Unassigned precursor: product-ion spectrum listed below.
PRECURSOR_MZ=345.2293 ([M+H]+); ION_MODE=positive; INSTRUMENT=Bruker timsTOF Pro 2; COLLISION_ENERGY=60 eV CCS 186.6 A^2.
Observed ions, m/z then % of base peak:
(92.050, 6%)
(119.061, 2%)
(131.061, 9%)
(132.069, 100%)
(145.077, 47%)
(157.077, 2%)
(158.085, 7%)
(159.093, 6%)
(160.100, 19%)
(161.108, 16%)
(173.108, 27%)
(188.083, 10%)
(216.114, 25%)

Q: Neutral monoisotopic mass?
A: 344.2212
Q: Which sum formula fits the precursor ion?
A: C19H29N4O2+
Q: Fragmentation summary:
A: 216.114 C12H14N3O+, 173.108 C11H13N2+, 160.100 C10H12N2+, 145.077 C9H9N2+, 132.069 C8H8N2+
Q: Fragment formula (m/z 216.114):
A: C12H14N3O+
Q: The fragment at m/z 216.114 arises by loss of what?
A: C7H15NO
Q: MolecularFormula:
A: C19H28N4O2
Q: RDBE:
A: 8
Q: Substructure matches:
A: urea, benzene ring, imidazole
Q: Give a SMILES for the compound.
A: CCC(NC(=O)NCCc1nc2ccccc2n1CC)C1CCCO1
Q: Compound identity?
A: 3-[2-(1-ethyl-1H-1,3-benzodiazol-2-yl)ethyl]-1-[1-(oxolan-2-yl)propyl]urea
